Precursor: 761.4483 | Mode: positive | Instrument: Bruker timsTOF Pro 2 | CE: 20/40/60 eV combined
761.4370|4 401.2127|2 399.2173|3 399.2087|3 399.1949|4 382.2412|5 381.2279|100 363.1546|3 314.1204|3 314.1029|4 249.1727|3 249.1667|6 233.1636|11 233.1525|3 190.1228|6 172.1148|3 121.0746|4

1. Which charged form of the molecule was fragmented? [2M+H]+
2. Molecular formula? C22H28N4O2
3. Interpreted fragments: 381.2279 C22H29N4O2+, 233.1636 C14H21N2O+, 190.1228 C12H16NO+, 121.0746 C7H9N2+
4. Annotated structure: O=C(CCc1ccccc1)N1CCCN(C(=O)C2CCCc3[nH]ncc32)CC1
5. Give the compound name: 3-phenyl-1-[4-(4,5,6,7-tetrahydro-1H-indazole-4-carbonyl)-1,4-diazepan-1-yl]propan-1-one
